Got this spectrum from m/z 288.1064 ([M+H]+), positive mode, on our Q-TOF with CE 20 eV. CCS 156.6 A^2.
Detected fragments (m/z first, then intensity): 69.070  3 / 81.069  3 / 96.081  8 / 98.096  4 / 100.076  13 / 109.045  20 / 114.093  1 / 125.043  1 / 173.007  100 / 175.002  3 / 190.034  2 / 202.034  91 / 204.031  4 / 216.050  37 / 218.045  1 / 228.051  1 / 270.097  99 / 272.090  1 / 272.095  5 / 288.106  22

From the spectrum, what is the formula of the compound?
C13H18FNO3S
What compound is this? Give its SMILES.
S(=O)(=O)(c1ccc(F)cc1C)N1CCC(O)CC1C
